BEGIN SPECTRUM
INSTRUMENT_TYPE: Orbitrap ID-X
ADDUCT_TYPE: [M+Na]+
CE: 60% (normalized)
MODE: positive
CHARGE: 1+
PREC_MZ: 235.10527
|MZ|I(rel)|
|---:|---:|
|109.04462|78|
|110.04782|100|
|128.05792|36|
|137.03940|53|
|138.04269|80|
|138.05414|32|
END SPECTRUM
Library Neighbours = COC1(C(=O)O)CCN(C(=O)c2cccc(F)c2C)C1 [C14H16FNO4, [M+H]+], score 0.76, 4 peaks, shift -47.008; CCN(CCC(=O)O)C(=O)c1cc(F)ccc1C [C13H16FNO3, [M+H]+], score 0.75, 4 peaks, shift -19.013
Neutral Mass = 212.1161
Candidate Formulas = C10H16N2O3 (-0.2 ppm), C8H18F2N2S (+0.8 ppm), C5H17ClN6O (+3.8 ppm)
Formula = C10H16N2O3
Smiles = CCNC(=O)N1C2CCC(C2)C1C(=O)O
